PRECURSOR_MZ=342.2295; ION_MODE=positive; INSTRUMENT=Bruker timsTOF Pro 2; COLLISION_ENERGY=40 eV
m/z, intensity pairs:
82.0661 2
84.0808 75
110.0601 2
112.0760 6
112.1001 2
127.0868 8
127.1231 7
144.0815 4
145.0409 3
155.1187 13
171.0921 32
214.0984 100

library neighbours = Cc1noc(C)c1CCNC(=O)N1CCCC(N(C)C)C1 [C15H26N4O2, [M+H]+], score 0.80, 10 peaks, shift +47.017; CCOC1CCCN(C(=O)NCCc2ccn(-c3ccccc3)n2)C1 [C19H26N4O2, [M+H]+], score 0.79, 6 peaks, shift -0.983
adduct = [M+H]+
formula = C19H27N5O
fragments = 214.0984 C12H12N3O+; 171.0921 C11H11N2+; 84.0808 C5H10N+
smiles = CC(NC(=O)N1CCCC(N(C)C)C1)c1cccc(-n2ccnc2)c1
